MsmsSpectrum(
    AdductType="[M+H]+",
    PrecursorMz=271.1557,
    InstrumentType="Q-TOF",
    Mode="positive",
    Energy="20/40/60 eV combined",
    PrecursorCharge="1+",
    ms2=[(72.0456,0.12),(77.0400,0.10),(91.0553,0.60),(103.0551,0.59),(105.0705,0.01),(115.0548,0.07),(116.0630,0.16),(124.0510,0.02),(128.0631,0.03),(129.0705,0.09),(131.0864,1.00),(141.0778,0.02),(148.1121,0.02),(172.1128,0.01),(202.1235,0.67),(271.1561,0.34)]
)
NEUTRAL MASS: 270.1481
PRECURSOR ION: C15H19N4O+
FRAGMENTS: 202.1235 C13H16NO+; 131.0864 C10H11+; 116.0630 C9H8+; 103.0551 C8H7+; 91.0553 C7H7+
DIAGNOSTIC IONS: 77.0400 = phenyl
FORMULA: C15H18N4O
RDBE: 9
GROUPS: amide; benzene ring
SMILES: O=C(CCn1ccnn1)NCC1(c2ccccc2)CC1
